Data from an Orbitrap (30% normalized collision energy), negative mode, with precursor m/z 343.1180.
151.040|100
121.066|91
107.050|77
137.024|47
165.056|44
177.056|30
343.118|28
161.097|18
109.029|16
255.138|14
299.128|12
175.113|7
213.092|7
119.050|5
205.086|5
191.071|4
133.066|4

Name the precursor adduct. [M-H]-
Q: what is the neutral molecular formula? C19H20O6
Assign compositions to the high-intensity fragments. 177.056 C10H9O3-, 165.056 C9H9O3-, 161.097 C11H13O-, 151.040 C8H7O3-, 137.024 C7H5O3-, 121.066 C8H9O-, 109.029 C6H5O2-, 107.050 C7H7O-
What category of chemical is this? Organoheterocyclic compounds > Lactones > Gamma butyrolactones
Proposed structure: CC1CC2(O)OC(=O)C3=C2C(CCC3)C12CC(c1ccoc1)OC2=O
